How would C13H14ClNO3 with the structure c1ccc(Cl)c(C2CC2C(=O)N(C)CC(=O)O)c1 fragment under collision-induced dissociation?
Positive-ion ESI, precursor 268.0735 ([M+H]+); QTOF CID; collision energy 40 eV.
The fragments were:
strong (>30%): 144.0577
medium (5-30%): 115.0554 [C9H7+] 116.0627 [C9H8+] 161.0161 [C10H6Cl+]
weak (<5%): 143.0498 [C10H7O+]
Ion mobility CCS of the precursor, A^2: 156.7
